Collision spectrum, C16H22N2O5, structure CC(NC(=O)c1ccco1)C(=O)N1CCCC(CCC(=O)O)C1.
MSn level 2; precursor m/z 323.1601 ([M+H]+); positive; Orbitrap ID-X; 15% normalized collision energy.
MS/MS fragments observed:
138.0549 <79>[C7H8NO2+] 158.1174 <999>[C8H16NO2+] 166.0498 <108>[C8H8NO3+]
